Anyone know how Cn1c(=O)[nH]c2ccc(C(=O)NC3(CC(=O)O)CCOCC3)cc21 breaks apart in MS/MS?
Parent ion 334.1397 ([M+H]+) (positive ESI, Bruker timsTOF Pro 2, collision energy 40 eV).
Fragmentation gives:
MZ: 92.0495, 119.0606, 147.0560, 149.0711, 175.0508
relative abundance: 0.02, 0.05, 0.41, 0.07, 1.00
label: C6H6N+, C7H7N2+, C8H7N2O+, C8H9N2O+, C9H7N2O2+
Ion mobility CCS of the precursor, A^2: 178.8
